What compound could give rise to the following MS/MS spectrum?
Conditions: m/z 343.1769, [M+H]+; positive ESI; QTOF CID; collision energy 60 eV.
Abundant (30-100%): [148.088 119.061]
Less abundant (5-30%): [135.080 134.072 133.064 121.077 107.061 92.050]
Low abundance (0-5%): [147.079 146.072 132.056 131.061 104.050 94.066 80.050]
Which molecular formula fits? C18H22N4O3
Translate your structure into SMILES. COc1ccccc1OCCNC(=O)CN1CCc2cncnc2C1
